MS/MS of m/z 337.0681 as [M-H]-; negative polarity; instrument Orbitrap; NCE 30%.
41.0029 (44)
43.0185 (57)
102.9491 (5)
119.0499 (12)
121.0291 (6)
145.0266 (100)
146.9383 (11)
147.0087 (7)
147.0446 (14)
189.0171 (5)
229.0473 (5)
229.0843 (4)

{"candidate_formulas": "C10H19ClN6OS2 (+1.0 ppm), C7H11F5N6O4 (-2.4 ppm), C17H13F3O4 (-3.6 ppm), C7H17ClF2N6O3S (+4.2 ppm), C12H19FN2O4S2 (-4.9 ppm); 54 CHNOPSFCl formulas within 5 ppm", "formula": "C17H13F3O4", "smiles": "c1cccc(C(F)(F)F)c1C(C)OC(=O)c1ccccc1C(=O)O"}
